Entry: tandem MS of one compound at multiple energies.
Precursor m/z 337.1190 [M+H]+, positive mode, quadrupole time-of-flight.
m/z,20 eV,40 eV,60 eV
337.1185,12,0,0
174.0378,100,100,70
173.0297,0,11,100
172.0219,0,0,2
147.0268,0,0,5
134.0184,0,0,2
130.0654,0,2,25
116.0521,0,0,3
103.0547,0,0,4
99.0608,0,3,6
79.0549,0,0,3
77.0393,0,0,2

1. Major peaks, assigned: 173.0297 C10H7NS+; 130.0654 C9H8N+
2. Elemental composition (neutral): C17H18F2N2OS
3. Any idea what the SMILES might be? O=C(NC(c1ccccc1)c1nccs1)C1CCC(F)(F)CC1
4. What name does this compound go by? 4,4-difluoro-N-[phenyl(1,3-thiazol-2-yl)methyl]cyclohexane-1-carboxamide
